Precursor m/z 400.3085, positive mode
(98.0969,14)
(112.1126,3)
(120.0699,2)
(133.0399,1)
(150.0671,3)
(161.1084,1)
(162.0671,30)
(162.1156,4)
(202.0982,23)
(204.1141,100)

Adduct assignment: [M+H]+
Formulas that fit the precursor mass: C20H38FN5O2 (+0.7 ppm), C22H42ClN3O (-1.0 ppm), C23H37N5O (+3.5 ppm), C22H41NO5 (+6.9 ppm); 12 CHNOPSFCl formulas within 10 ppm
What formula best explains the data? C23H37N5O
Q: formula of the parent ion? C23H38N5O+
Identify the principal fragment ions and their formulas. 204.1141 C11H14N3O+; 202.0982 C11H12N3O+; 162.1156 C10H14N2+; 162.0671 C8H8N3O+; 98.0969 C6H12N+
Structure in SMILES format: O=C(NCc1ccnc(N2CCCC2)c1)N1CCC(CN2CCCCCC2)CC1
Instrument: Bruker timsTOF Pro 2
CE: 60 eV
CCS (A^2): 206.7
